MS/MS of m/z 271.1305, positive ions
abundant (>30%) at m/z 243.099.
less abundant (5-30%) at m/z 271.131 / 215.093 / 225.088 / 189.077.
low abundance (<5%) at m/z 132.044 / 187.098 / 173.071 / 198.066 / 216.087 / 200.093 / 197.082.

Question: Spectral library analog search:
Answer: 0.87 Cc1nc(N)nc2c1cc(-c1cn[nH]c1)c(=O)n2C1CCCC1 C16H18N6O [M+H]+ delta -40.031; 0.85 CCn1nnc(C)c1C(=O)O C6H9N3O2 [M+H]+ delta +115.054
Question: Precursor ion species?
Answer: [M+H]+
Question: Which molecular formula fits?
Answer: C13H14N6O
Question: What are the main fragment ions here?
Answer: 243.099 C11H11N6O+; 225.088 C11H9N6+; 200.093 C10H10N5+; 189.077 C9H9N4O+; 187.098 C10H11N4+; 173.071 C10H9N2O+
Question: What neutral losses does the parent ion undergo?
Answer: C2H4 (ethylene) to 243.099
Question: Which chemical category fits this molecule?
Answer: Organoheterocyclic compounds > Pyridines and derivatives > Pyrazolylpyridines
Question: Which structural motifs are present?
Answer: pyridine; pyrazole; pyrimidine
Question: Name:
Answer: voxtalisib
Question: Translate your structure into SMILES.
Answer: c1c(-c2ccn[nH]2)c(=O)n(CC)c2nc(N)nc(C)c12
Question: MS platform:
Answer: Orbitrap ID-X
Question: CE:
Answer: NCE 45%
